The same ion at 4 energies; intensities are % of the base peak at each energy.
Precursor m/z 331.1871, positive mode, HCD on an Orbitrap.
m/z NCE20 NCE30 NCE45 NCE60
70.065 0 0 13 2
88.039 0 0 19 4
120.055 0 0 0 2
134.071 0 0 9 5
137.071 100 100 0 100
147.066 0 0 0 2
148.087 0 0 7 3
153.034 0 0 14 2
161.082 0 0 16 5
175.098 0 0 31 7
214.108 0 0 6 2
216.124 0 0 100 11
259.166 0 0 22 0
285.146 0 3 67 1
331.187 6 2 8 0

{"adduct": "[M+H]+", "fragments": "285.146 C14H17N6O+; 259.166 C13H19N6+; 216.124 C11H14N5+; 175.098 C9H11N4+; 161.082 C8H9N4+; 137.071 C7H9N2O+; 70.065 C4H8N+", "formula": "C16H22N6O2", "smiles": "CC(=O)Nc1cnn(C2CCN(C(=O)c3c(C)nn(C)c3C)C2)c1"}
